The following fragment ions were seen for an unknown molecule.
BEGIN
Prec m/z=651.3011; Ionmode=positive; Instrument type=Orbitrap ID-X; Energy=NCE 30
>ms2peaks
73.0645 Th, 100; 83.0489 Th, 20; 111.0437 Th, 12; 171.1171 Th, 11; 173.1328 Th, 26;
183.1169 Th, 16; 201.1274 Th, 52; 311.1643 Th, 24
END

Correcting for [M+H]+, the parent compound comes out at 651.3011 - 1.0073 = 650.2938 Da.
5 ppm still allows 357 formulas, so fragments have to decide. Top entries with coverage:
C33H46O13 0.0 ppm, 100%
C29H42F4N4O8 -0.1 ppm, 100%
C39H43F4O2P +0.2 ppm, 100%
C27H39FN10O8 +0.3 ppm, 100%
Fragment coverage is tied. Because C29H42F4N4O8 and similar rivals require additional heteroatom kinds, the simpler C33H46O13 is chosen (0.0 ppm; RDBE 11).
Subformula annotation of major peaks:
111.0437 C6H7O2+, loss of C27H40O11
83.0489 C5H7O+, loss of C28H40O12
73.0645 C4H9O+, loss of C29H38O12
Fragment-to-structure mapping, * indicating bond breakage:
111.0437 *C1CC2C=COC2O1
73.0645 *OC(*)(C)CC
Metabolite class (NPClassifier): Terpenoids; Diterpenoids; Colensane and Clerodane diterpenoids
Result: Clerodendrin b acetate | C33H46O13 | CCC(C)(OC(C)=O)C(=O)OC1C(OC(C)=O)CC2C(C)(C3CC4C=COC4O3)C(C)CC(OC(C)=O)C2(COC(C)=O)C12CO2
